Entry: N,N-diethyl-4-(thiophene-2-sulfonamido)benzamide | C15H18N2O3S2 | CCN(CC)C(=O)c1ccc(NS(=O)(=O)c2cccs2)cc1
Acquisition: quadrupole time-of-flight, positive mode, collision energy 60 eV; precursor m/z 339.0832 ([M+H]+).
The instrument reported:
strong (>30%): 91.0426 119.0371 120.0445
medium (5-30%): 90.0345 92.0261 98.9906 146.9576
